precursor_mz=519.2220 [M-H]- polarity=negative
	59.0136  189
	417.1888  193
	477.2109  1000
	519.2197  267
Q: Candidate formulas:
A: C17H30F6N10S (+2.5 ppm), C27H36O10 (-3.0 ppm), C19H36F3N4O7P (+3.7 ppm); 168 CHNOPSFCl formulas within 5 ppm
Q: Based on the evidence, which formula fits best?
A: C27H36O10
Q: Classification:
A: Lipids and lipid-like molecules > Steroids and steroid derivatives > Hydroxysteroids
Q: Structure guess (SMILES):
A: COC(=O)C1(C)C(OC(C)=O)CC(OC(C)=O)C2(C)c3c(O)cc(C(C)C)cc3C(O)C(OC(C)=O)C12
Q: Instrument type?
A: Orbitrap ID-X
Q: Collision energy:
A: NCE 20%
